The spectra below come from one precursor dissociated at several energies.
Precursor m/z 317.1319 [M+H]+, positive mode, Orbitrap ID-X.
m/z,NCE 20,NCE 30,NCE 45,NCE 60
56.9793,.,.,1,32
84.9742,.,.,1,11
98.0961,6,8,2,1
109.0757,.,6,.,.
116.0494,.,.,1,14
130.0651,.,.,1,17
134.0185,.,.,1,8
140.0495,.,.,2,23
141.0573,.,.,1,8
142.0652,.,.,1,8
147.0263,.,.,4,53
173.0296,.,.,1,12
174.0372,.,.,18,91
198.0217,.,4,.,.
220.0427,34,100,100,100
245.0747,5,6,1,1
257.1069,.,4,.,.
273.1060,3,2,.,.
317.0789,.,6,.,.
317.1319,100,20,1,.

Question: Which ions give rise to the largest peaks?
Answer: 174.0372 C10H8NS+; 173.0296 C10H7NS+
Question: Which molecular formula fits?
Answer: C17H20N2O2S
Question: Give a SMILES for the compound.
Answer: Cc1ccccc1-c1nc(C(=O)N2CCOCC(C)C2)cs1
